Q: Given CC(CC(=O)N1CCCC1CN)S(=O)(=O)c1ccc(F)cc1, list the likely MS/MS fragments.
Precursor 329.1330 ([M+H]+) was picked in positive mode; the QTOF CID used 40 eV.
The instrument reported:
MINOR (up to 5%): [169.1341]
INTERMEDIATE (5 to 30%): [84.0810 / 142.9967]
DOMINANT (over 30%): [152.1075]
